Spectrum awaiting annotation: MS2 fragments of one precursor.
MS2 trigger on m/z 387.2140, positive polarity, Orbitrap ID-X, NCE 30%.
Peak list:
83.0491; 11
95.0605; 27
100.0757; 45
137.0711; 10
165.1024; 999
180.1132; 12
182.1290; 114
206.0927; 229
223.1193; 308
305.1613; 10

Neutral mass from [M+H]+: 387.2140 - 1.0073 = 386.2067 Da.
5 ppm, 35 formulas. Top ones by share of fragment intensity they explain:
C19H26N6O3 +0.2 ppm, 100%
C14H27ClN10O +2.4 ppm, 100%
C16H27FN6O4 -2.7 ppm, 99%
C13H27N10O2P +2.9 ppm, 100%
Tie-break: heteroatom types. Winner C19H26N6O3 (+0.2 ppm, RDBE 10); runner-up C14H27ClN10O needs more element kinds.
Major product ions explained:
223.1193 C10H15N4O2+, loss of C9H12N2O
206.0927 C10H12N3O2+, loss of C9H15N3O
182.1290 C9H16N3O+, loss of C10H11N3O2
165.1024 C9H13N2O+, loss of C10H14N4O2
100.0757 C5H10NO+, loss of C14H17N5O2
Explained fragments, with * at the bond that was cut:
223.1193 *NC(=O)NC1CCCOC1c1cnn(C)c1
206.0927 *C(=O)Nc1ccc(N2CCOCC2)nc1
182.1290 *NC1CCCOC1c1cnn(C)c1
165.1024 *C1CCCOC1c1cnn(C)c1
Conclusion: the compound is C1COC(c2cnn(C)c2)C(NC(=O)Nc2ccc(N3CCOCC3)nc2)C1, formula C19H26N6O3.
